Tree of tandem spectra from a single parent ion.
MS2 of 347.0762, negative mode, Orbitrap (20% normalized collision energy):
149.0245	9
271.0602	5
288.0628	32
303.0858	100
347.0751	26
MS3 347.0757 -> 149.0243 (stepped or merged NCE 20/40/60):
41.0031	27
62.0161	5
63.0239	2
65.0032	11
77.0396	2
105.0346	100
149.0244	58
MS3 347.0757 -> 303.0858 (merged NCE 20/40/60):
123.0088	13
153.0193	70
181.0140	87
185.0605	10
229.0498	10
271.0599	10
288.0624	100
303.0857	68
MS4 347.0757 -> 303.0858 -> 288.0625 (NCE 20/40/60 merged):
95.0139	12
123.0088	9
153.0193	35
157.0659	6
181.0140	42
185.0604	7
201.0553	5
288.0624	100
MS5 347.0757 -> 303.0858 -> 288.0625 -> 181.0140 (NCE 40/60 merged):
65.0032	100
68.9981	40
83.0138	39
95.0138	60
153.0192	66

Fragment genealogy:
C17H15O8- -(C9H10O5)-> C8H5O3-
C17H15O8- -(CO2)-> C16H15O6- -(CH3)-> C15H12O6- -(C7H7O)-> C8H5O5-
1. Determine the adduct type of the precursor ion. [M-H]-
2. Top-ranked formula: C17H16O8
3. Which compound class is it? Benzene and substituted derivatives / Diphenylethers
4. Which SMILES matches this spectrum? COC(=O)c1cc(OC)cc(O)c1Oc1cc(C)cc(O)c1C(=O)O
